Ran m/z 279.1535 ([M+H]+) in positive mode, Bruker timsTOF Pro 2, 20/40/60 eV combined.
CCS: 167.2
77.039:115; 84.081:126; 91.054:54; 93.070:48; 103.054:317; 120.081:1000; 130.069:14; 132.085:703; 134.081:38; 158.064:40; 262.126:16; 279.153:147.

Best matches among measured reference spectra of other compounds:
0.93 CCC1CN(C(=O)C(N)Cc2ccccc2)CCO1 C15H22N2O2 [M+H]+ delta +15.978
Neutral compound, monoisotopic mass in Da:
278.1453
Possible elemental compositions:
C12H23FN2O2S (-0.7 ppm), C10H17F3N6 (-1.6 ppm), C20H19F (-3.1 ppm), C15H22N2OS (+3.4 ppm), C14H24ClFO2 (+4.8 ppm); 18 CHNOPSFCl formulas within 10 ppm
Formula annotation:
C15H22N2OS
SMILES:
CSCC1CCN(C(=O)C(N)Cc2ccccc2)C1
